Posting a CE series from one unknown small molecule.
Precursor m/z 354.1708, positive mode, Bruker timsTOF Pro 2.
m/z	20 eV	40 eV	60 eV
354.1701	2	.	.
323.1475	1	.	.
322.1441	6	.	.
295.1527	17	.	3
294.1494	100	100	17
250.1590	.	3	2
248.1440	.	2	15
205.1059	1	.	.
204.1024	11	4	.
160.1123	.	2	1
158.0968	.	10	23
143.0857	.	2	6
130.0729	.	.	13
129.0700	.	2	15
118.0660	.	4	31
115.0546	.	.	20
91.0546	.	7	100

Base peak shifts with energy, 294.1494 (C19H20NO2+) first, then 91.0546 (C7H7+) at the top of the ramp.
Which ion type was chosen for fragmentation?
[M+H]+
Annotate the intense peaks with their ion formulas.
294.1494 C19H20NO2+, 248.1440 C18H18N+, 204.1024 C12H14NO2+, 158.0968 C11H12N+, 129.0700 C10H9+, 118.0660 C8H8N+, 115.0546 C9H7+, 91.0546 C7H7+
Predicted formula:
C21H23NO4
Deduced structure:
c1cccc(C(OC)C(=O)N2CCC(C(=O)O)(c3ccccc3)CC2)c1
